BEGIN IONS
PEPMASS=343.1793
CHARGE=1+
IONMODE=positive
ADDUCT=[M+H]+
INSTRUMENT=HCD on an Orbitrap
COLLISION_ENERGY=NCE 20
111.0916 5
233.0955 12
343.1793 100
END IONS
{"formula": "C15H26N4O3S", "rdbe": "5", "groups": "tertiary amine, sulfonamide, pyrrolidine, pyrazole", "smiles": "Cc1nn(C)c(C)c1S(=O)(=O)NC1CCN(C2CCOCC2)C1"}
